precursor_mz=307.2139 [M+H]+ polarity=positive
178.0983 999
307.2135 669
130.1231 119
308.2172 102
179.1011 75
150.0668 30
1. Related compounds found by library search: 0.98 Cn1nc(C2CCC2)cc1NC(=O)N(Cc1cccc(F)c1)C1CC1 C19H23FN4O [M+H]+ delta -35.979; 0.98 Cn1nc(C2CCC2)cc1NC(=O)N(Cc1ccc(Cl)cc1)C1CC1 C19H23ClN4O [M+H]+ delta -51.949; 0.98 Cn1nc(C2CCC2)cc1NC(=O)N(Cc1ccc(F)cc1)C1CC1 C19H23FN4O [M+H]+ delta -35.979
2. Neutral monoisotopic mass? 306.2056
3. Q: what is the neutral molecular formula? C16H26N4O2
4. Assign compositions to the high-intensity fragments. 178.0983 C9H12N3O+; 130.1231 C7H16NO+
5. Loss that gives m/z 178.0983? C7H15NO
6. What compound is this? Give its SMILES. CCC1(C)CN(C(=O)Nc2cc(C3CCC3)nn2C)CCO1
7. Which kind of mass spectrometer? Bruker timsTOF Pro 2
8. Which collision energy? 20 eV
9. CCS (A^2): 182.0
